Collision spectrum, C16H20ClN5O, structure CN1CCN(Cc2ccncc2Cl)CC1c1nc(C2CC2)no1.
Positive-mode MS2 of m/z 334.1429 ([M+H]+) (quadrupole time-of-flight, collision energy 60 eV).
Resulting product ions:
```
70.0663 : 78 (C4H8N+)
83.0612 : 64 (C4H7N2+)
90.0345 : 89 (C6H4N+)
91.0420 : 49 (C6H5N+)
97.0766 : 75 (C5H9N2+)
98.0842 : 181 (C5H10N2+)
99.0003 : 103
117.0580 : 28 (C8H7N+)
126.0110 : 1000 (C6H5ClN+)
140.0269 : 65 (C7H7ClN+)
181.0534 : 184 (C9H10ClN2+)
```
